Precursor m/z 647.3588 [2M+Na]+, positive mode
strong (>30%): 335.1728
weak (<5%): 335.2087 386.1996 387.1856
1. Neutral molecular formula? C19H24N2O2
2. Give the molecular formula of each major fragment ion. 335.1728 C19H24N2NaO2+
3. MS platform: Bruker timsTOF Pro 2
4. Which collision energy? 20 eV
5. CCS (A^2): 246.3
